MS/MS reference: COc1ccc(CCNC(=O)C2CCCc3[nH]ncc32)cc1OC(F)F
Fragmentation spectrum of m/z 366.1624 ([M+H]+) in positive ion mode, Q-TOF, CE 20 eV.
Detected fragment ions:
abundant [over 30%]: [346.156 [C18H21FN3O3+], 326.150 [C18H20N3O3+]]
less abundant [5 to 30%]: [366.163 [C18H22F2N3O3+], 298.156]
low abundance [up to 5%]: [281.128 [C17H17N2O2+], 151.075 [C9H11O2+]]
Ion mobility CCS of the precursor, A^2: 175.1
